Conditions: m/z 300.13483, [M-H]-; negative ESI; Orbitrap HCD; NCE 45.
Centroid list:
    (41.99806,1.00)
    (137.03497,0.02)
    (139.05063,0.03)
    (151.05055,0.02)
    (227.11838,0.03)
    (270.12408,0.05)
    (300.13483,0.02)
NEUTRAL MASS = 301.1426
CANDIDATE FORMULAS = C8H23N5O5S (+0.4 ppm), C16H19N3O3 (-1.8 ppm), C8H21ClFN7O2 (-2.7 ppm); 15 CHNOPSFCl formulas within 5 ppm
FORMULA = C16H19N3O3
FRAGMENTS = 270.12408 C15H16N3O2-; 41.99806 CNO-
NEUTRAL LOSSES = CH2O (formaldehyde) to 270.12408
SMILES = O=c1cc(C2CCN(CC(O)c3ccccc3)C2)[nH]c(=O)[nH]1
